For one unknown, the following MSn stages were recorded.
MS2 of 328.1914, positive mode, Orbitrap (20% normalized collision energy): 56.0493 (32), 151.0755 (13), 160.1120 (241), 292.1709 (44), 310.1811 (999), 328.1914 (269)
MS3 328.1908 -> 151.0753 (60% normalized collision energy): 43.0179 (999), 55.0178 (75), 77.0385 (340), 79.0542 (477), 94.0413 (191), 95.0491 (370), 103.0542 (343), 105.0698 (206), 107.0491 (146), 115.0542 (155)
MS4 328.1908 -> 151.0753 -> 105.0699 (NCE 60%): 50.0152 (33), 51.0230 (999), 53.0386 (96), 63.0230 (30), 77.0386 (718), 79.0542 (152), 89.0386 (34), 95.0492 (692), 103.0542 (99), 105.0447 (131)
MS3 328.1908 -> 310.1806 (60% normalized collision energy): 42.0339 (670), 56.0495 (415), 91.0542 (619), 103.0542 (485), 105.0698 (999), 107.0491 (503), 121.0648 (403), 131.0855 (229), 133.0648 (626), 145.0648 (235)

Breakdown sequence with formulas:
C20H26NO3+ -(C11H15NO)-> C9H11O2+ -(CH2O2)-> C8H9+
C20H26NO3+ -(H2O)-> C20H24NO2+
- Which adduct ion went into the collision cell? [M+H]+
- Determine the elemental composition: C20H25NO3
- Which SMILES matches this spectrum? c1ccccc1C1(O)CCN(C(C)C(O)c2ccc(O)cc2)CC1
- What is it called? Traxoprodil
